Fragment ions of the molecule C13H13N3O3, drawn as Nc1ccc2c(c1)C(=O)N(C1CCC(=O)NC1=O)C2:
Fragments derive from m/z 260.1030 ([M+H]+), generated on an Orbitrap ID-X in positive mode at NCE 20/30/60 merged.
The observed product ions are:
```text
149.0707 [100]
106.0648 [25]
187.0864 [17]
260.1031 [7]
84.0440 [6]
120.0440 [5]
131.0600 [5]
159.0914 [5]
132.0440 [4]
215.0816 [3]
147.0550 [3]
```
